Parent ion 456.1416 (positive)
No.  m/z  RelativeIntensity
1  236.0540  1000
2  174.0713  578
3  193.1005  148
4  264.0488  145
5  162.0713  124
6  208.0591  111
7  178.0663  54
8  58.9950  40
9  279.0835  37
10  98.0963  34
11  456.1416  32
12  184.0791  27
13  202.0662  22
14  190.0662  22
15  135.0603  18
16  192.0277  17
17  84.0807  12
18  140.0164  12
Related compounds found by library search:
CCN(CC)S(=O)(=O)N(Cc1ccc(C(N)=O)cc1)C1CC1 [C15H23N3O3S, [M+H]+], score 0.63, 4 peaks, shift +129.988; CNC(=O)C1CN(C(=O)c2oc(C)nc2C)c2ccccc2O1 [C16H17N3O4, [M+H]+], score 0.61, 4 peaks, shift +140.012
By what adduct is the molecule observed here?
[M+H]+
Identify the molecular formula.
C20H26FN3O4S2
What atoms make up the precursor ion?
C20H27FN3O4S2+
Which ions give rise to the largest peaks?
264.0488 C13H11FNO2S+, 236.0540 C12H11FNOS+, 208.0591 C11H11FNS+, 193.1005 C7H17N2O2S+, 178.0663 C10H9FNO+, 174.0713 C11H9FN+, 162.0713 C10H9FN+, 58.9950 C2H3S+
What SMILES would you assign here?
CS(=O)(=O)NCC1CCCCN1C(=O)C1CSC2(c3ccc(F)cc3)CCC(=O)N12
MS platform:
Orbitrap ID-X
Energy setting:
merged NCE 20/30/60
